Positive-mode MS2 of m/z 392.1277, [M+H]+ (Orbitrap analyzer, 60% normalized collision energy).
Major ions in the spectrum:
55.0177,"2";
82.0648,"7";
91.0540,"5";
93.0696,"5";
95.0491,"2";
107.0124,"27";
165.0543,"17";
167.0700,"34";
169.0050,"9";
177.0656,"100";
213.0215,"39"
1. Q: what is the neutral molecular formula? C18H21N3O5S
2. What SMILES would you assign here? O=S(=O)(c1ccc2c(c1)OCCCO2)N1CCCC(Oc2cnccn2)C1
